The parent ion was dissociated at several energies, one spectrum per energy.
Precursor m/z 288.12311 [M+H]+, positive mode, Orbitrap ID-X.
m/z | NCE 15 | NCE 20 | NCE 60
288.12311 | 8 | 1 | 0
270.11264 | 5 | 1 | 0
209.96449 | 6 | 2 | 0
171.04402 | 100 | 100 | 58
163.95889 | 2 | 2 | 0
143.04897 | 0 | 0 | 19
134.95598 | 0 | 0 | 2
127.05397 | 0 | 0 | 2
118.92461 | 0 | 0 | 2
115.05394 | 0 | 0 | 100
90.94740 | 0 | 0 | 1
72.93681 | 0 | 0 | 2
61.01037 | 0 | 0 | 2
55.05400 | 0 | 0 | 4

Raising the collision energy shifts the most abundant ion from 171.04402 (C11H7O2+) to 115.05394 (C9H7+).
Peak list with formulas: 171.04402 C11H7O2+; 143.04897 C10H7O+; 115.05394 C9H7+
What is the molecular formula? C16H17NO4
Elucidated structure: O=C(O)CCCCNC(=O)c1occc1-c1ccccc1
